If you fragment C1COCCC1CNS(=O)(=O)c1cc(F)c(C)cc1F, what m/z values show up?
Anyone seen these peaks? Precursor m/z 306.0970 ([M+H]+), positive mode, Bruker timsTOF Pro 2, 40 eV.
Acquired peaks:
77.040	3
79.055	16
81.070	26
84.080	2
99.081	32
101.020	4
107.029	5
115.036	6
127.036	100
143.031	47
155.042	23
190.998	66
Collision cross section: 162.1
